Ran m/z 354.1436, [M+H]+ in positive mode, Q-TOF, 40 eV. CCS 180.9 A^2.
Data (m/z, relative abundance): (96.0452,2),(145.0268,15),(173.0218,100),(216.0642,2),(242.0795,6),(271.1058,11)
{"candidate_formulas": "C17H18F3N3O2 (+3.4 ppm), C10H21FN7O4P (-3.8 ppm), C11H23F4N3O3S (-9.4 ppm); 66 CHNOPSFCl formulas within 10 ppm", "formula": "C17H18F3N3O2", "precursor_ion": "C17H19F3N3O2+", "fragments": "271.1058 C13H14F3N2O+; 242.0795 C12H11F3NO+; 173.0218 C8H4F3O+; 145.0268 C7H4F3+", "smiles": "Cc1cc(CN2CCN(C(=O)c3ccccc3C(F)(F)F)CC2)on1"}
